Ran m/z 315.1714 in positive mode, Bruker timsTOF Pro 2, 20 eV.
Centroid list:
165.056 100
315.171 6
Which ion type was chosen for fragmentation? [M+H]+. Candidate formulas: C15H29ClF2S (-1.7 ppm), C18H22N2O3 (+3.4 ppm), C12H24F2N2O5 (-3.8 ppm), C8H20F2N8O3 (+4.7 ppm); 36 CHNOPSFCl formulas within 10 ppm. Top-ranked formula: C18H22N2O3. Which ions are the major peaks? 165.056 C9H9O3+. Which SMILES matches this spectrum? COc1ccc(OC)c(C(=O)N2CCC(n3cccc3)CC2)c1.
